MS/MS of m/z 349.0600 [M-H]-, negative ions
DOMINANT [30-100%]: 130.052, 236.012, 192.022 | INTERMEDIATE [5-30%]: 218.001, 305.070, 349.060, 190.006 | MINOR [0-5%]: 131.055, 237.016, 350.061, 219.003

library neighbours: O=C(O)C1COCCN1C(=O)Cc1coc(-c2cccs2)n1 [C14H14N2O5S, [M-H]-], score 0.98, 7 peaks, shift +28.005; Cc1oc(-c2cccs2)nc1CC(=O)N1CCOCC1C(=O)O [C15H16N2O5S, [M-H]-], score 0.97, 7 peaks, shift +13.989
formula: C16H15ClN2O5
fragments: 305.070 C15H14ClN2O3-; 218.001 C11H5ClNO2-; 192.022 C10H7ClNO-; 190.006 C10H5ClNO-; 130.052 C5H8NO3-
rdbe: 10
smiles: O=C(O)C1COCCN1C(=O)Cc1coc(-c2ccc(Cl)cc2)n1
instrument: Bruker timsTOF Pro 2
collision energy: 20/40/60 eV combined
ccs: 187.3
